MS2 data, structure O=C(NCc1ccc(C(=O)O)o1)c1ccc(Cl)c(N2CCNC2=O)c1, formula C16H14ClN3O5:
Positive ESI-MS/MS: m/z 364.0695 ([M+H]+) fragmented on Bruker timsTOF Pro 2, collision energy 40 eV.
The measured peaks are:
data:
- [79.018, 11, "C5H3O+"]
- [97.029, 14, "C5H5O2+"]
- [125.024, 68, "C6H5O3+"]
- [159.056, 18, "C9H7N2O+"]
- [187.050, 23, "C10H7N2O2+"]
- [195.032, 12, "C9H8ClN2O+"]
- [221.012, 10, "C10H6ClN2O2+"]
- [223.027, 100, "C10H8ClN2O2+"]
